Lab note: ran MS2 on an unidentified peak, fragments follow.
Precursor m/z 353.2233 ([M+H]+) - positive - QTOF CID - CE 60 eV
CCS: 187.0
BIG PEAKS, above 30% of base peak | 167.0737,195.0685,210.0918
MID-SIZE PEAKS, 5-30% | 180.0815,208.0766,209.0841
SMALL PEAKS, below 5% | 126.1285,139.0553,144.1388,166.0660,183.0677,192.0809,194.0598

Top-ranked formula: C22H28N2O2. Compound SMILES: CCCC1(CO)CCN(C(=O)c2ccccc2Nc2ccc(C)cc2)C1.
